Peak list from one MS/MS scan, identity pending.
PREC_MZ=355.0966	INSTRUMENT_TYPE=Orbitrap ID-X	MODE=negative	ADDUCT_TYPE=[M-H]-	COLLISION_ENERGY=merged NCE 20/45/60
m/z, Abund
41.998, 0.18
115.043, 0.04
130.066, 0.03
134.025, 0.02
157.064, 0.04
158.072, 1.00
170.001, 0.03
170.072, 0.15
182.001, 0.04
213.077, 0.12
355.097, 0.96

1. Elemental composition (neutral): C18H17ClN4O2
2. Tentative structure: COc1cc(Cl)cc(C(=O)NCCc2nc(-c3ccccc3)n[nH]2)c1
